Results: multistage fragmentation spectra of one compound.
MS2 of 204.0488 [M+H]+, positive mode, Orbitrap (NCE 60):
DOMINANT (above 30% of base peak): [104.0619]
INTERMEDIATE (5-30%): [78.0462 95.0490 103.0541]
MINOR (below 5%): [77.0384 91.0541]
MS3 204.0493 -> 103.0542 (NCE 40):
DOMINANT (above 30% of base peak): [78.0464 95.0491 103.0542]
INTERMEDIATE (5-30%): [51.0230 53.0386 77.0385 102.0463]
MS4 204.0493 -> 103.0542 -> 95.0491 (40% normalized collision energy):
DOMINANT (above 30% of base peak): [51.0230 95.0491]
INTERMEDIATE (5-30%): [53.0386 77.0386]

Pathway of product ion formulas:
C8H11FNO2S+ -(FH4NO2S)-> C8H7+
Question: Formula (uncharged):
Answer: C8H10FNO2S
Question: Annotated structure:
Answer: NCCc1ccc(S(=O)(=O)F)cc1
